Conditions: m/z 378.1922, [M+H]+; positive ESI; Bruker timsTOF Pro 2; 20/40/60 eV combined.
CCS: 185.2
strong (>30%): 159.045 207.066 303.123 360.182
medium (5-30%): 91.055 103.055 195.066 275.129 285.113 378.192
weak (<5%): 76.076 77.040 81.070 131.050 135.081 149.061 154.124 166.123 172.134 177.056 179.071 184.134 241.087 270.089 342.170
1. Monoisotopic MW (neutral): 377.1838
2. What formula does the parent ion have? C20H28NO6+
3. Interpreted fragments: 360.182 C20H26NO5+, 207.066 C11H11O4+, 159.045 C10H7O2+
4. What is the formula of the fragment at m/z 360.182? C20H26NO5+
5. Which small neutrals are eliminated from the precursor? H2O (water) to 360.182
6. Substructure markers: 91.055 = benzyl/tropylium
7. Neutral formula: C20H27NO6
8. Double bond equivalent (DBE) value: 8
9. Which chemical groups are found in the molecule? lactone, amide, phenol, alcohol, methoxy, benzene ring
10. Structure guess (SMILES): C(C=C(C)CCC(=O)NCC(C)O)c1c(O)c2c(c(C)c1OC)COC2=O
